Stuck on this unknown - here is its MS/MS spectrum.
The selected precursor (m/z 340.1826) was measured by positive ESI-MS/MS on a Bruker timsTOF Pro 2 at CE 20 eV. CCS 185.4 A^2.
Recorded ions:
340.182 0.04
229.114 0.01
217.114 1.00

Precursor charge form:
[M+H]+
What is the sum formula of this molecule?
C20H22FN3O
Any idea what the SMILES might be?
CC(C)C#CC(=O)N1CC(C)(C)C1c1nccn1-c1ccc(F)cc1
